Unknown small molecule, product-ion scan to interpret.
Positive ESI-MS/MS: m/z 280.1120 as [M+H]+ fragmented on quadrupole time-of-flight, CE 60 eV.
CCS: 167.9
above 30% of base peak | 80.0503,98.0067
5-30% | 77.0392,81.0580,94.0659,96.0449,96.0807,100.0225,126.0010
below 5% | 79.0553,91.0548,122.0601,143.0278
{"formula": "C13H17N3O2S", "name": "N-[1-(3,5-dimethyl-1,2-oxazol-4-yl)propyl]-2-methyl-1,3-thiazole-5-carboxamide", "smiles": "CCC(NC(=O)c1cnc(C)s1)c1c(C)noc1C"}
